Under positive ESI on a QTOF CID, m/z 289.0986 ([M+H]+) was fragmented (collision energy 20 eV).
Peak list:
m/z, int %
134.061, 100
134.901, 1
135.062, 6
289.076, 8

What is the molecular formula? C15H13FN2O3
Structure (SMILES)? CNc1ccccc1C(=O)Nc1ccc(F)c(C(=O)O)c1
Substance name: 2-fluoro-5-[2-(methylamino)benzamido]benzoic acid
